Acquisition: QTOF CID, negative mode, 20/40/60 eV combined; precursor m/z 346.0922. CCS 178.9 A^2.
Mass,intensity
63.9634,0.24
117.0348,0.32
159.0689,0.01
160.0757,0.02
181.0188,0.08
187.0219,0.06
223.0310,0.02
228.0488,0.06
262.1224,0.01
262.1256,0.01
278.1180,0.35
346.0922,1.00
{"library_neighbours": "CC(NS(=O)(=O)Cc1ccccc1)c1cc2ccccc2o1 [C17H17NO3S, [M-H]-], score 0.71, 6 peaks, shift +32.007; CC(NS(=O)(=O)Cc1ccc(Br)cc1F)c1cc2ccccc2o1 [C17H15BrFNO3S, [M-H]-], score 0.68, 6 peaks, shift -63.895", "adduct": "[M-H]-", "neutral_mass": "347.0991", "formula": "C18H18FNO3S", "fragments": "117.0348 C8H5O-; 63.9634 O2S-", "smiles": "Cc1ccc(CS(=O)(=O)NC(C)c2cc3ccccc3o2)c(F)c1", "name": "N-[1-(1-benzofuran-2-yl)ethyl]-1-(2-fluoro-4-methylphenyl)methanesulfonamide"}
